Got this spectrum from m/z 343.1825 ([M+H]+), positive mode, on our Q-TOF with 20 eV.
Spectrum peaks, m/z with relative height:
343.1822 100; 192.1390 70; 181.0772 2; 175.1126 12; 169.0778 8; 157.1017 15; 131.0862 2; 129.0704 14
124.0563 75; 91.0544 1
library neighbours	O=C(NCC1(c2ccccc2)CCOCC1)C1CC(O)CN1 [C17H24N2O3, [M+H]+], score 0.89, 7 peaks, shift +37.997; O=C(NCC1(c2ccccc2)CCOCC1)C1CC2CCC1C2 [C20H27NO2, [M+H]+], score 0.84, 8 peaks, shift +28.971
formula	C20H23FN2O2
precursor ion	C20H24FN2O2+
rdbe	10
smiles	O=C(CNc1ccccc1F)NCC1(c2ccccc2)CCOCC1
